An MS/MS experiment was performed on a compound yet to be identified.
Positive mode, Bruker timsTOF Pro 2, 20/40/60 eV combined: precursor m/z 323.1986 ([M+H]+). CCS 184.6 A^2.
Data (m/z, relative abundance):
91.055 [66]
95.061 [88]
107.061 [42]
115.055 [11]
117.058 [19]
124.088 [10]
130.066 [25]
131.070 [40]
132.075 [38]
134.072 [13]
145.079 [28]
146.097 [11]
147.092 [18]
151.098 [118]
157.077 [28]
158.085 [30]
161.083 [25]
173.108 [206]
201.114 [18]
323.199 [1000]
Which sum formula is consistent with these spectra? C18H22N6. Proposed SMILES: Cn1nccc1C1=CC2CCC(C1)N2c1cc(NC2CC2)ncn1.
